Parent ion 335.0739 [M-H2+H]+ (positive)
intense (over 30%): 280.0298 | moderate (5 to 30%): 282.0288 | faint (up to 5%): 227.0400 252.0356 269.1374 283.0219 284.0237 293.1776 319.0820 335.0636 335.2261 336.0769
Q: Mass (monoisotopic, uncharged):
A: 336.0812
Q: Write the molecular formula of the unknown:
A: C15H17ClN4OS
Q: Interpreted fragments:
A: 280.0298 C12H11ClN3OS+; 252.0356 C11H11ClN3S+
Q: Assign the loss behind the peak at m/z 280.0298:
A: C3H5N
Q: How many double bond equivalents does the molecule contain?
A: 9
Q: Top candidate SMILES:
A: CC(Sc1nnc(-c2ccccc2Cl)n1C)C(=O)NC1CC1
Q: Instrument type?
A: Bruker timsTOF Pro 2
Q: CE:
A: 20 eV
